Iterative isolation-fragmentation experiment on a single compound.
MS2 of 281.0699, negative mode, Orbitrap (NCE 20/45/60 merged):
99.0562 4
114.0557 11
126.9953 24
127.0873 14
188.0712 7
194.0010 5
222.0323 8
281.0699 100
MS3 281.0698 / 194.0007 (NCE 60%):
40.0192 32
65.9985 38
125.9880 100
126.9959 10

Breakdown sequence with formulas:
C13H14ClN2O3-, minus C4H9NO gives C9H5ClNO2-
1. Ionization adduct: [M-H]-
2. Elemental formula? C13H15ClN2O3
3. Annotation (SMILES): CNC(=O)C1CCCN1C(=O)c1ccc(O)c(Cl)c1
